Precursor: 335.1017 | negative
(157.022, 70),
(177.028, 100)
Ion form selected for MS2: [M-H]-. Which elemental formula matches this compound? C17H15F3N2O2. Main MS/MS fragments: 177.028 C6H4F3N2O-; 157.022 C6H3F2N2O-. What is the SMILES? O=C(Cc1ccc2c(c1)CCC2)Nc1cc(C(F)(F)F)c[nH]c1=O. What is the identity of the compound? 2-(2,3-dihydro-1H-inden-5-yl)-N-[2-oxo-5-(trifluoromethyl)-1,2-dihydropyridin-3-yl]acetamide. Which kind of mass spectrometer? Bruker timsTOF Pro 2. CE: 40 eV. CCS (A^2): 182.0.
